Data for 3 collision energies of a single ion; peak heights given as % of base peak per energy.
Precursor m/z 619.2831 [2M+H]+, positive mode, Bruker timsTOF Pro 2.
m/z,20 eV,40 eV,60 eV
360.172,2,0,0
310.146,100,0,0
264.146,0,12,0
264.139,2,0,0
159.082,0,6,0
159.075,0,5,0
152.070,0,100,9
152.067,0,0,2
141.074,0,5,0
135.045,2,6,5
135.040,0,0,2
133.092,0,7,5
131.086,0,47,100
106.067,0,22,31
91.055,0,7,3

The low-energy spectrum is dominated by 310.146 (C19H20NO3+), the high-energy spectrum by 131.086 (C10H11+).
Elemental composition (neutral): C19H19NO3
Structure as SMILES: O=C(NC(C(=O)O)c1ccccc1)C1CCc2ccccc2C1
